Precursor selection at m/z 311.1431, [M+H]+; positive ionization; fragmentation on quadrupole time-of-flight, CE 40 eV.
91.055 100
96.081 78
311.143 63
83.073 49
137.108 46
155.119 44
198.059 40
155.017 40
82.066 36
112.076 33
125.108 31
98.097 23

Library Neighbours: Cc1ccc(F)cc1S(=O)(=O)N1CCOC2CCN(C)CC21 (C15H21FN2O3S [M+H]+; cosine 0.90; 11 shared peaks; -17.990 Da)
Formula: C15H22N2O3S
Fragments: 198.059 C9H12NO2S+; 155.119 C8H15N2O+; 155.017 C7H7O2S+; 137.108 C8H13N2+; 96.081 C6H10N+; 91.055 C7H7+; 83.073 C5H9N+; 82.066 C5H8N+
Rdbe: 6
Smiles: Cc1ccccc1S(=O)(=O)N1CCOC2CCN(C)CC21
